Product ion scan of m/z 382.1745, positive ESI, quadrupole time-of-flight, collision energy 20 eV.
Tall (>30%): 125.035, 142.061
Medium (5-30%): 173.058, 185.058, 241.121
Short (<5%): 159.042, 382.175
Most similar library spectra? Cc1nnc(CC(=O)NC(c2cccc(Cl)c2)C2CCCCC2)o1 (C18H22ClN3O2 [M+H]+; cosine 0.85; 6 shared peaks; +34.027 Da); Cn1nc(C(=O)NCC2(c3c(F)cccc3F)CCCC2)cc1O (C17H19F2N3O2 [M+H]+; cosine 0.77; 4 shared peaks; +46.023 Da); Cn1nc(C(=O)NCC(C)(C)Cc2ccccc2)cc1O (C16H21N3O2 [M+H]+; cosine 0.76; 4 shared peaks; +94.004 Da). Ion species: [M+H]+. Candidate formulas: C19H22F3N3O2 (+2.1 ppm), C11H27ClF3N7S (-4.5 ppm), C9H26ClF2N9OS (+9.1 ppm); 82 CHNOPSFCl formulas within 10 ppm. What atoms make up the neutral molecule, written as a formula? C19H22F3N3O2. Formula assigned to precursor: C19H23F3N3O2+. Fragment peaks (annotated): 241.121 C14H16F3+; 185.058 C10H8F3+; 173.058 C9H8F3+; 142.061 C5H8N3O2+; 125.035 C5H5N2O2+. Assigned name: N-{cyclohexyl[3-(trifluoromethyl)phenyl]methyl}-5-hydroxy-1-methyl-1H-pyrazole-3-carboxamide. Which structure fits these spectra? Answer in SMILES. Cn1nc(C(=O)NC(c2cccc(C(F)(F)F)c2)C2CCCCC2)cc1O.
